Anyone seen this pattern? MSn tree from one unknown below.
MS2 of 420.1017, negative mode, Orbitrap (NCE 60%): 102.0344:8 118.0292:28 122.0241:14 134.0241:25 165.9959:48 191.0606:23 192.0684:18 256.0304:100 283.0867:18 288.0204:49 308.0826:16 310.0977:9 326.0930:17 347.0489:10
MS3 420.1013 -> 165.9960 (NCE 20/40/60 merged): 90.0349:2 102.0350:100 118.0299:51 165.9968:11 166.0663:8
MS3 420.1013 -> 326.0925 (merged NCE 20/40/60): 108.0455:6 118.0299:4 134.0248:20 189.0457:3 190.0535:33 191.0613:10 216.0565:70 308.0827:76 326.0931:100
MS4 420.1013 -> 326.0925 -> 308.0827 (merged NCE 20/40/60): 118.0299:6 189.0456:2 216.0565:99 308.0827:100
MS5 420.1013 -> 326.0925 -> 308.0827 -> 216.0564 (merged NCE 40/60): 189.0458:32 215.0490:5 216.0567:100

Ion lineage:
C22H18N3O4S- -(C15H14N2O2)-> C7H4NO2S-
- Identify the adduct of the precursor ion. [M-H]-
- Composition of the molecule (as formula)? C22H19N3O4S
- Write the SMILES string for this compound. CCOc1ccccc1NC(=O)c1cccc(NS(=O)(=O)c2ccc(C#N)cc2)c1
